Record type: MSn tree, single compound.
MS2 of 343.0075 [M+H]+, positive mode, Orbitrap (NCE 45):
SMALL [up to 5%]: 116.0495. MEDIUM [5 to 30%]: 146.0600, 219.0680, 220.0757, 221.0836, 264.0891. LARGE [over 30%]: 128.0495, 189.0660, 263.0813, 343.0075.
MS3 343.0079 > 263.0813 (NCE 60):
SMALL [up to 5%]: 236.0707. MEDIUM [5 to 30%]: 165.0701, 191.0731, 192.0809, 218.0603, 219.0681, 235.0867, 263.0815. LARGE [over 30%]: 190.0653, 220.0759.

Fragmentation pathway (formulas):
C16H12BrN2O2+ -(BrH)-> C16H11N2O2+
Give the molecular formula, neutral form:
C16H11BrN2O2
Identify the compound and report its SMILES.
NC(=O)c1cc(Oc2ccc(Br)cc2)nc2ccccc12
